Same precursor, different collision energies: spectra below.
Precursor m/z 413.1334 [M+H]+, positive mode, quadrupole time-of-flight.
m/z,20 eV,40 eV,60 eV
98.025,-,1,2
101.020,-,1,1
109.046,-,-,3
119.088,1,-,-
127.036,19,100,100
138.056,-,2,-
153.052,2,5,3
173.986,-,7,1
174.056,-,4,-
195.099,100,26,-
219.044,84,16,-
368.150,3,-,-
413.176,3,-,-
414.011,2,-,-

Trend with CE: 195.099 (C12H13F2+) dominant early, 127.036 (C7H5F2+) dominant late.
Q: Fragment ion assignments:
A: 195.099 C12H13F2+; 127.036 C7H5F2+
Q: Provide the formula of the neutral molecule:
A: C19H22F2N2O4S
Q: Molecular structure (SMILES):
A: CN(C)S(=O)(=O)c1ccc(C(=O)NC2(c3ccc(F)cc3F)CCCCC2)o1
Q: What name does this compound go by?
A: N-[1-(2,4-difluorophenyl)cyclohexyl]-5-(dimethylsulfamoyl)furan-2-carboxamide
